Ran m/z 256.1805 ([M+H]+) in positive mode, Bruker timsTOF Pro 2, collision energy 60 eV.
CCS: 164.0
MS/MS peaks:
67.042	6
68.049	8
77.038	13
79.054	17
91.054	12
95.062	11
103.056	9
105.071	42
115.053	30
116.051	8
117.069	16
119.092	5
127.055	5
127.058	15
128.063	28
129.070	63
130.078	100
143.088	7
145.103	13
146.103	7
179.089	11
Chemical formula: C16H21N3
Connectivity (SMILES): Cc1ccc2c(c1)C(NCc1n[nH]cc1C)CCC2
Annotated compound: (1R)-7-methyl-N-[(4-methyl-1H-pyrazol-3-yl)methyl]-1,2,3,4-tetrahydronaphthalen-1-amine
